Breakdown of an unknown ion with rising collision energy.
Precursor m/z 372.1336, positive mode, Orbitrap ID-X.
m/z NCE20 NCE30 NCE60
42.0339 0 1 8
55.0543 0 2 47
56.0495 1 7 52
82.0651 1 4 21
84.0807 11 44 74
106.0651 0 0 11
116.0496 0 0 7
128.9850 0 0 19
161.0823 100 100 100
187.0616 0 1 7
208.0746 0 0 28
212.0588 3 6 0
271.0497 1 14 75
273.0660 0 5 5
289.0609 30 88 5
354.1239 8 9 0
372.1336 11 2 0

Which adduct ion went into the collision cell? [M+H]+. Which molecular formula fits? C17H18ClN7O. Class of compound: Organic acids and derivatives > Carboxylic acids and derivatives > Carboxylic acid derivatives. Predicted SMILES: O=C(Nc1cn[nH]c1-c1ccccn1)c1nn(C2CCNCC2)cc1Cl.
